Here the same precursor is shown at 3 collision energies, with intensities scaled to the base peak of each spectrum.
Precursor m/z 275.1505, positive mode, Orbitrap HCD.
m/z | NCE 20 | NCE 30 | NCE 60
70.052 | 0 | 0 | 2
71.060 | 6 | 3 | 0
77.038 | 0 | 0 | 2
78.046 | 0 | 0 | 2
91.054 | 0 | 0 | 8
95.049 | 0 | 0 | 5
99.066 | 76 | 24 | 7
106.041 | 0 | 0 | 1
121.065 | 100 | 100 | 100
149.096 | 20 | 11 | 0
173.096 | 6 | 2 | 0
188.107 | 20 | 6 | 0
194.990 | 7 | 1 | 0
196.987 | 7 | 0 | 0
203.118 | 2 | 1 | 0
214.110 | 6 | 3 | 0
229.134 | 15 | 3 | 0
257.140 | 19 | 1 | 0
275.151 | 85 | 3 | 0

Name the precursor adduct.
[M+H]+
Determine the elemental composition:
C14H18N4O2
Molecular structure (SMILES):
COc1ccc(CC(C)C(=O)Nc2cn(C)nn2)cc1
